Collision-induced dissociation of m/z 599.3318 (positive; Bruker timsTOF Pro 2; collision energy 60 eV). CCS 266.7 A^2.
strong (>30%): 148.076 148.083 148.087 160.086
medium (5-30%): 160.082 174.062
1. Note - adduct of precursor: [2M+Na]+
2. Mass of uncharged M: 288.1699
3. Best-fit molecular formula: C14H20N6O
4. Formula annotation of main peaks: 174.062 C7H9N3NaO+; 148.087 C8H10N3+
5. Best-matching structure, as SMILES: CC1CC1c1cc(NC(=O)Nc2ccn(C(C)C)n2)[nH]n1
6. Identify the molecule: 1-[3-(2-methylcyclopropyl)-1H-pyrazol-5-yl]-3-[1-(propan-2-yl)-1H-pyrazol-3-yl]urea
